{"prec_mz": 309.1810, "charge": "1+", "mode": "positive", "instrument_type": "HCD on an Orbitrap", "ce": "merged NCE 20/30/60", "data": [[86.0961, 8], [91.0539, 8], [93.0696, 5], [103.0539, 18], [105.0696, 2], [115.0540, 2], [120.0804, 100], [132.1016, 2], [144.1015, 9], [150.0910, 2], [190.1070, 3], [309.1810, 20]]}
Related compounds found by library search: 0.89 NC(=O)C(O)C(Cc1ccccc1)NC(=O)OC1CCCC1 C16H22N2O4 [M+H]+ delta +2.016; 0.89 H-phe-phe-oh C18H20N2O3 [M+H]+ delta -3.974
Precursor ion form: [M+H]+
Formula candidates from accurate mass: C16H24N2O4 (+0.4 ppm), C16H30ClFS (-1.1 ppm), C11H25ClN6O2 (+3.2 ppm), C13H25FN2O5 (-3.3 ppm), C17H20N6 (-4.0 ppm); 12 CHNOPSFCl formulas within 5 ppm
Assigned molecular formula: C16H24N2O4
State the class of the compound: Hybrid peptides
Predicted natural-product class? Amino acids and Peptides; Small peptides; Dipeptides
Structure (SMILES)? CC(C)CC(NC(=O)C(O)C(N)Cc1ccccc1)C(=O)O
Which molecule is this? Bestatin
